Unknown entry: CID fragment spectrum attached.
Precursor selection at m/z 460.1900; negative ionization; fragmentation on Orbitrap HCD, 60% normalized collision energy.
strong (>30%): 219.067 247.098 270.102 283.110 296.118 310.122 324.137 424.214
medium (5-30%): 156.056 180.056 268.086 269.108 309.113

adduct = [M+Cl]-
formula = C26H27N5O
smiles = Cc1c(Cc2ccccc2)c(NCCN2CCOCC2)n2c(nc3ccccc32)c1C#N
